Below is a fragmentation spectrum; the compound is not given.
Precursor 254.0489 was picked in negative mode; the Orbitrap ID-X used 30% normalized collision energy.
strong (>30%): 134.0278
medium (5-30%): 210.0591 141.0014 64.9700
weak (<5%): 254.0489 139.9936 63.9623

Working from [M-H]-: M = 254.0489 + 1.0073 = 255.0562 Da.
The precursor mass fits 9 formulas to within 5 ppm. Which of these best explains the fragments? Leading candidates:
C11H13NO4S -1.4 ppm, 100%
C6H14ClN5O2S +2.0 ppm, 91%
C9H7F2N5O2 -2.4 ppm, 83%
With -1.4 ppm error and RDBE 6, C11H13NO4S fits the fragments better than the alternatives.
Diagnostic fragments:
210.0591 C10H12NO2S-, loss of carbon dioxide (CO2)
141.0014 C6H5O2S-, loss of C5H7NO2
134.0278 C4H8NO2S-, loss of C7H4O2
64.9700 HO2S-, loss of C11H11NO2
63.9623 O2S-, loss of C11H12NO2
ID: O=C(O)c1cccc(S(=O)(=O)N2CCCC2)c1  FORMULA: C11H13NO4S
